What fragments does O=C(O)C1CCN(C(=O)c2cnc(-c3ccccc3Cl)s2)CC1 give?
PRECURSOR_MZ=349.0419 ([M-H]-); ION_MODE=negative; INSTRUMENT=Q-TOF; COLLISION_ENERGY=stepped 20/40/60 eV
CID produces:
-----
193.9821, 100 C9H5ClNS-
349.0446, 79 C16H14ClN2O3S-
193.9875, 18
168.0471, 14
-----
Ion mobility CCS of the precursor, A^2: 200.4
